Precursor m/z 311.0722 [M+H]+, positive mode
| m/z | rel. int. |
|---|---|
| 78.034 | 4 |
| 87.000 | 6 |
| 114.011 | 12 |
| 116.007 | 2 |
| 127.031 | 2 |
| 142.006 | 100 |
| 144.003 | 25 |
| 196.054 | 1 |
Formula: C13H15ClN4OS
Smiles: Cn1cc(Cl)cc1C(=O)N1CCN(c2nccs2)CC1
Instrument: Bruker timsTOF Pro 2
Collision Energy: 40 eV
Ccs: 173.5
